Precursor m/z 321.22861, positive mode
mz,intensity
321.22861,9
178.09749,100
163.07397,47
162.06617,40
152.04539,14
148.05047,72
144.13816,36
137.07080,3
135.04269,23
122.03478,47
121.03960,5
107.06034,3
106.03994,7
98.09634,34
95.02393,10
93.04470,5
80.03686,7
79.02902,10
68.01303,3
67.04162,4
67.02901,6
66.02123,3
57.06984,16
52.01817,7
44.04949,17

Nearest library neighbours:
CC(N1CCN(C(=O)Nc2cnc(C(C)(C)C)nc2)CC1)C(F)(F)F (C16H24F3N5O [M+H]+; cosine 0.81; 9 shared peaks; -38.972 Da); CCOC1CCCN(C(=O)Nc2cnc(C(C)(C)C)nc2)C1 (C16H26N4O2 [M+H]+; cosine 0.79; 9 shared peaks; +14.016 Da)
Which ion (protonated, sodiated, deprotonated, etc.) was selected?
[M+H]+
Theoretical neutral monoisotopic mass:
320.2212
Formula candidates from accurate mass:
C17H28N4O2 (+0.3 ppm), C17H36OS2 (+1.8 ppm), C10H28N10S (-1.8 ppm), C14H29FN4O3 (-3.2 ppm), C15H33N2O3P (-4.8 ppm); 7 CHNOPSFCl formulas within 5 ppm
What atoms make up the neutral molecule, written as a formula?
C17H28N4O2
Present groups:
urea; piperidine; pyrimidine
Annotated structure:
CCOCC1CCCN(C(=O)Nc2cnc(C(C)(C)C)nc2)C1
Putative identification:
N-(2-tert-butylpyrimidin-5-yl)-3-(ethoxymethyl)piperidine-1-carboxamide
Instrument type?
Orbitrap ID-X, MSn scans merged into one pseudo-MS2
Which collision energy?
merged NCE 20/30/40/60
